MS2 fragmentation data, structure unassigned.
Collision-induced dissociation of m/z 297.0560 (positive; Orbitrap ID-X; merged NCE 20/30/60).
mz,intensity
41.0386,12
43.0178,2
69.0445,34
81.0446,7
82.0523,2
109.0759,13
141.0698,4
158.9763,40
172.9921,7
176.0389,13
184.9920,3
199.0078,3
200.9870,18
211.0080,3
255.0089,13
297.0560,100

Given [M+H]+, one obtains M = 297.0560 - 1.0073 = 296.0487 Da.
There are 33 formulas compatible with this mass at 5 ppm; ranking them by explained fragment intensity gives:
C8H11F2N4O4P +0.4 ppm, 100%
C14H14Cl2N2O +1.4 ppm, 100%
C13H14ClN2O2P +2.0 ppm, 100%
Result: C14H14Cl2N2O (+1.4 ppm, RDBE 8). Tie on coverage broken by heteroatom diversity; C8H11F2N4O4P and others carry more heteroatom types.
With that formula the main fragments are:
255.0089 C11H9Cl2N2O+, loss of C3H6
200.9870 C9H7Cl2O+, loss of C5H8N2
176.0389 C11H9Cl+, loss of C3H6ClN2O
172.9921 C8H7Cl2+, loss of C6H8N2O
158.9763 C7H5Cl2+, loss of C7H10N2O
109.0759 C6H9N2+, loss of C8H6Cl2O
81.0446 C4H5N2+, loss of C10H10Cl2O
69.0445 C3H5N2+, loss of C11H10Cl2O
41.0386 C3H5+, loss of C11H10Cl2N2O
What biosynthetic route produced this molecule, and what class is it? Alkaloids; Histidine alkaloids; Imidazole alkaloids
Where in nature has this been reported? Ganoderma lucidum
Compound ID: Enilconazole; molecular formula C14H14Cl2N2O; SMILES C(C=C)OC(Cn1ccnc1)c1ccc(Cl)cc1Cl
